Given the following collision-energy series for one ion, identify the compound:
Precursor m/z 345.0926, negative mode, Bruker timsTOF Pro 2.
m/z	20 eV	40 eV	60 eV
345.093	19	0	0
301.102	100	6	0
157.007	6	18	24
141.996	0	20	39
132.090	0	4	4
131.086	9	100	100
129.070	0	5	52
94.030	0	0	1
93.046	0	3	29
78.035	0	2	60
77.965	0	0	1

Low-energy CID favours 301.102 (C16H17N2O2S-), whereas high-energy CID favours 131.086 (C10H11-).
Adduct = [M-H]-
Fragments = 301.102 C16H17N2O2S-, 157.007 C5H5N2O2S-, 141.996 C5H4NO2S-, 131.086 C10H11-, 129.070 C10H9-, 78.035 C5H4N-
Formula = C17H18N2O4S
Smiles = Cc1cccc(C2CN(S(=O)(=O)c3cccnc3)CC2C(=O)O)c1
